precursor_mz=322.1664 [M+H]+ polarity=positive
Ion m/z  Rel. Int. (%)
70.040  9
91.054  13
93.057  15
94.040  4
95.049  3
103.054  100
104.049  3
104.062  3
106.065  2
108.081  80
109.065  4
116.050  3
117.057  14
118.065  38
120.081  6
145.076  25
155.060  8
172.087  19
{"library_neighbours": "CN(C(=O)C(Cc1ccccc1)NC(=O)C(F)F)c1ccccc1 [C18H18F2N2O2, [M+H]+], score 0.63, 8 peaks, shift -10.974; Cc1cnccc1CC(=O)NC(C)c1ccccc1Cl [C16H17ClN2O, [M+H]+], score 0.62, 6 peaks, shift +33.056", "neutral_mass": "321.1590", "candidate_formulas": "C18H19N5O (+0.5 ppm), C14H24FNO6 (+1.1 ppm), C12H24ClF4N3 (-1.1 ppm), C16H24N3O2P (-4.6 ppm); 13 CHNOPSFCl formulas within 5 ppm", "formula": "C18H19N5O", "fragments": "172.087 C10H10N3+; 145.076 C9H9N2+; 118.065 C8H8N+; 117.057 C8H7N+; 108.081 C7H10N+; 103.054 C8H7+; 93.057 C6H7N+; 91.054 C7H7+", "smiles": "Cc1cccc(NC(=O)NC(Cn2nccn2)c2ccccc2)c1", "instrument": "Orbitrap ID-X", "collision_energy": "NCE 60"}
